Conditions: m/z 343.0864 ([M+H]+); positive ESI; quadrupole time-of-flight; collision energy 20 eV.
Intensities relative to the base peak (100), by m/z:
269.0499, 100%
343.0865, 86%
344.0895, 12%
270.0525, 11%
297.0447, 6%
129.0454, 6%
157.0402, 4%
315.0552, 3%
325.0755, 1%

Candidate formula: C16H14N4O3S. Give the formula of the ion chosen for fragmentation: C16H15N4O3S+. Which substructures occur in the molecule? ester; amide; benzene ring; thiazole. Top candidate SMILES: CCOC(=O)Cc1csc(NC(=O)c2cnc3ccccc3n2)n1.
